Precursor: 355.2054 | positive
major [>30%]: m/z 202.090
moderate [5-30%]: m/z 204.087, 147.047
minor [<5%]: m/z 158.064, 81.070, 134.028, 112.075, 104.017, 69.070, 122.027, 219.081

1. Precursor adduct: [M+H]+
2. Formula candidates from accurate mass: C18H30N2O3S (+1.2 ppm), C13H25F3N6O2 (-2.8 ppm), C18H27FN2O4 (+7.4 ppm); 42 CHNOPSFCl formulas within 10 ppm
3. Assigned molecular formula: C18H30N2O3S
4. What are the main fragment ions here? 202.090 C9H16NO2S+; 147.047 C6H11O2S+
5. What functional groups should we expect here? amide, sulfone, tertiary amine
6. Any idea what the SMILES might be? CC(C1CC1)N(C(=O)CN1CCC2(CCC2)S(=O)(=O)CC1)C1CC1
7. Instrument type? Bruker timsTOF Pro 2
8. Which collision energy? 40 eV
9. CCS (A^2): 188.2
